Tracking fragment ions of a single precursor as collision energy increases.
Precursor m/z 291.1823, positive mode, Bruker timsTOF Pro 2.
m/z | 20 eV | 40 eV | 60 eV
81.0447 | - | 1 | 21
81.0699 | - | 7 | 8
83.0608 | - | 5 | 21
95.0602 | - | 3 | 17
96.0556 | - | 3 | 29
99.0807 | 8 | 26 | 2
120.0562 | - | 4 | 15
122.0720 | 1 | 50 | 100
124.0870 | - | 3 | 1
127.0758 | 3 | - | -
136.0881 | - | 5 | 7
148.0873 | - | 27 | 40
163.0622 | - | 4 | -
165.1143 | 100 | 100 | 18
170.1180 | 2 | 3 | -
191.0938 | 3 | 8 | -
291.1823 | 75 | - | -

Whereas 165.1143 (C8H13N4+) is the most intense fragment under gentle conditions, 122.0720 (C6H8N3+) prevails under harsh ones.
1. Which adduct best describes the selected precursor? [M+H]+
2. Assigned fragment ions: 165.1143 C8H13N4+; 148.0873 C8H10N3+; 122.0720 C6H8N3+; 120.0562 C6H6N3+; 99.0807 C6H11O+; 96.0556 C4H6N3+; 95.0602 C5H7N2+; 83.0608 C4H7N2+
3. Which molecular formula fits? C15H22N4O2
4. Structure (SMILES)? CC1OCCCC1C(=O)N1CCN(c2cccnn2)CC1
